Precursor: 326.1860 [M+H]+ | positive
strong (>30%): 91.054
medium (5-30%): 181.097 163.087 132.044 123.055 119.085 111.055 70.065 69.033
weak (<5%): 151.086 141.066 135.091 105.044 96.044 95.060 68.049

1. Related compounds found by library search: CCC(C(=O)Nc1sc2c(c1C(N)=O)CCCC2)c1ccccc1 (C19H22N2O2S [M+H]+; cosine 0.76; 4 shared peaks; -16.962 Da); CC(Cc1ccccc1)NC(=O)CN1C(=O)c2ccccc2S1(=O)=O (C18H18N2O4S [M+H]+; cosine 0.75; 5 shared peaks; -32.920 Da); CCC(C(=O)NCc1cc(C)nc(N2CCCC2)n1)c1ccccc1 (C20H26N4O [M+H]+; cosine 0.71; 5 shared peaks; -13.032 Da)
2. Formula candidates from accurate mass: C19H23N3O2 (-0.9 ppm), C16H27ClF3N (+1.0 ppm), C12H23N9S (-3.0 ppm); 13 CHNOPSFCl formulas within 5 ppm
3. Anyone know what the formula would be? C19H23N3O2
4. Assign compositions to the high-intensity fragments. 163.087 C9H11N2O+, 123.055 C6H7N2O+, 91.054 C7H7+
5. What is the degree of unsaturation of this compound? 10
6. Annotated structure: CCC(C(=O)N1CC(Cn2nc(C)ccc2=O)C1)c1ccccc1
7. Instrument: Orbitrap ID-X
8. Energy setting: 60% (normalized)
